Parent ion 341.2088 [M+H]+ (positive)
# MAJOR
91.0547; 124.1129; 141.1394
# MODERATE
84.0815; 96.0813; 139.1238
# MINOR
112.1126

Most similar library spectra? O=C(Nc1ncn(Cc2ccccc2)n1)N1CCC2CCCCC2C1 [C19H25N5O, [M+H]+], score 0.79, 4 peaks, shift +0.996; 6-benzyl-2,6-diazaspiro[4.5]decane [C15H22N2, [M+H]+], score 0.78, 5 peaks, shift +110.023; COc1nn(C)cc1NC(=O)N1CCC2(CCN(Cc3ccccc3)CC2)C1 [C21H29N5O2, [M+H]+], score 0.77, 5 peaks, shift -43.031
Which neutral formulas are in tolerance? C18H24N6O (+1.1 ppm), C12H26F2N6O3 (-5.6 ppm), C22H28O3 (-6.8 ppm), C11H29N6O4P (+8.0 ppm); 34 CHNOPSFCl formulas within 10 ppm
What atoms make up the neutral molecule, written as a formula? C18H24N6O
Which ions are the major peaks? 141.1394 C8H17N2+, 139.1238 C8H15N2+, 124.1129 C8H14N+, 91.0547 C7H7+, 84.0815 C5H10N+
Loss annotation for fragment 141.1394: C10H8N4O
What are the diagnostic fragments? 91.0547 = benzyl/tropylium
Top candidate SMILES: CC1CN2CCCC2CN1C(=O)Nc1cn(Cc2ccccc2)nn1
Instrument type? Bruker timsTOF Pro 2
Energy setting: 60 eV
Collision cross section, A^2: 184.5
